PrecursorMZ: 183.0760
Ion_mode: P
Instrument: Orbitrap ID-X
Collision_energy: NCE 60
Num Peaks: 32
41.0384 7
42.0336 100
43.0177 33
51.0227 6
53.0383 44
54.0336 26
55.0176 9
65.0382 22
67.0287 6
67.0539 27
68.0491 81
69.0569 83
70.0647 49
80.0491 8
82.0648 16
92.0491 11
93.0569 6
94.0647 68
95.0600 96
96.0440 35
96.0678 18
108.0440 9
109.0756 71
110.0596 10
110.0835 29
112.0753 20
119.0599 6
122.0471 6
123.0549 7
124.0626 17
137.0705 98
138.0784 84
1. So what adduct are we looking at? [M+H]+
2. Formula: C8H10N2O3
3. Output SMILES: Cc1nc(=O)[nH]c(C)c1CC(=O)O
